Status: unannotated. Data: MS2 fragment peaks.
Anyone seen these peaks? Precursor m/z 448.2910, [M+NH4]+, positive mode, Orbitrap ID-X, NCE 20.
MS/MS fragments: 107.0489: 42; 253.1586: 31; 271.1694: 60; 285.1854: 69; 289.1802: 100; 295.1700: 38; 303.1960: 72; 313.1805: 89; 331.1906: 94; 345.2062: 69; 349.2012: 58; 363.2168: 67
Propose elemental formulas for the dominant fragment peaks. 363.2168 C21H31O5+, 349.2012 C20H29O5+, 345.2062 C21H29O4+, 331.1906 C20H27O4+, 303.1960 C19H27O3+, 289.1802 C18H25O3+, 285.1854 C19H25O2+, 271.1694 C18H23O2+. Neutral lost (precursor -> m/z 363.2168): CH11NO3. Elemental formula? C22H38O8. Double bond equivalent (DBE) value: 4. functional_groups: alcohol; methoxy; epoxide. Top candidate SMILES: COC1OC(OC)C(O)(CCC2(C)C(C)CCC3(C)C2CC(O)C(O)C32CO2)C1O.
